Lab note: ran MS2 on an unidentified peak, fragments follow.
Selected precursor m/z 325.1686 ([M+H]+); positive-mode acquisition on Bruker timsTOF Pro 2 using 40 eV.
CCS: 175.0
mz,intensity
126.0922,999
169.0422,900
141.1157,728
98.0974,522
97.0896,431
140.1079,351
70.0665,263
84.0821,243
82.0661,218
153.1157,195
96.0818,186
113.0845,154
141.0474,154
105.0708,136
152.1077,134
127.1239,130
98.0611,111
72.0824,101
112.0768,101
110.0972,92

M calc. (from [M+H]+): 325.1686 - 1.0073 = 324.1613 Da
Mass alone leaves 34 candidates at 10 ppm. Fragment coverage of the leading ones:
C17H25ClN2O2 +2.7 ppm, 94%
C16H25N2O3P +3.2 ppm, 94%
C15H21FN4O3 +4.8 ppm, 94%
Equal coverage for C17H25ClN2O2 and C16H25N2O3P in the MS/MS; the formula we report is C17H25ClN2O2 (+2.7 ppm, RDBE 6).
Main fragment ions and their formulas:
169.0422 C9H10ClO+, loss of C8H16N2O
141.1157 C8H15NO+, loss of C9H11ClNO
126.0922 C7H12NO+, loss of C10H14ClNO
98.0974 C6H12N+, loss of C11H14ClNO2
97.0896 C6H11N+, loss of C11H15ClNO2
Identified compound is 2-(2-chloro-5-methylphenoxy)-1-{3-[(methylamino)methyl]piperidin-1-yl}propan-1-one; C17H25ClN2O2; CNCC1CCCN(C(=O)C(C)Oc2cc(C)ccc2Cl)C1
